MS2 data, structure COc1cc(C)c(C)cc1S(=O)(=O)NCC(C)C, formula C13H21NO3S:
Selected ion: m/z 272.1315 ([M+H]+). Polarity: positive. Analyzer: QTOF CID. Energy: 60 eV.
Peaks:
- Strong (above 30% of base peak): 91.054 / 77.039 / 79.054
- Medium (5-30%): 103.055 / 105.070 / 119.049 / 120.056 / 108.057
- Weak (below 5%): 105.034 / 65.039
Collision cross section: 160.9
